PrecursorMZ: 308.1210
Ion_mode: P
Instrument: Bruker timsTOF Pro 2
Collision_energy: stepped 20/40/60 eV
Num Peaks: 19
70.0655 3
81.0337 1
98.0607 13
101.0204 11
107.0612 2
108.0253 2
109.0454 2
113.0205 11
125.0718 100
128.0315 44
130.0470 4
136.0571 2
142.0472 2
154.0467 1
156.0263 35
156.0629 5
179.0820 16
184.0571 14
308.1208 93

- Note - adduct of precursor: [M+H]+
- What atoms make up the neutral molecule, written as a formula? C15H15F2N3O2
- rdbe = 9
- Give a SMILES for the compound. Cc1ncn(CCC(=O)Nc2cc(F)cc(F)c2)c(=O)c1C
